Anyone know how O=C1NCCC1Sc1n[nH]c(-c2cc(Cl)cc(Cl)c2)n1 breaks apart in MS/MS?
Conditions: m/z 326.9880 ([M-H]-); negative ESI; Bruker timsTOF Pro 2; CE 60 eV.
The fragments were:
m/z | 170.9643 | 211.9800 | 243.9472 | 243.9570
Height | 148 | 1000 | 56 | 29
label | - | C8H4Cl2N3- | - | -
